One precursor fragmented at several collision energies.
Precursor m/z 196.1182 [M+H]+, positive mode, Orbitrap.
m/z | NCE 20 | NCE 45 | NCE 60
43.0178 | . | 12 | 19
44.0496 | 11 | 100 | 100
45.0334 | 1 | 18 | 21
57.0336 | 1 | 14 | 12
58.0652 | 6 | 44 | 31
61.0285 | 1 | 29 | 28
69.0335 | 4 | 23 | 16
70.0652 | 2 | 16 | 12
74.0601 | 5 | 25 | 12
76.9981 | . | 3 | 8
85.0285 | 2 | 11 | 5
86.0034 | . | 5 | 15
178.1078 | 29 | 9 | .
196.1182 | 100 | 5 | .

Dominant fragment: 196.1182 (C7H18NO5+) at low energy, 44.0496 (C2H6N+) at high energy.
Formula	C7H17NO5
Class	Carbohydrates and carbohydrate conjugates
Name	meglumine
Smiles	CNCC(O)C(O)C(O)C(O)CO
